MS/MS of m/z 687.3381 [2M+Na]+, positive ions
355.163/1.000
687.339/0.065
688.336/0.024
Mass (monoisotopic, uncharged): 332.1736. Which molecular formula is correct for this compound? C18H24N2O4. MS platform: Bruker timsTOF Pro 2. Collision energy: 20 eV. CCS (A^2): 253.3.
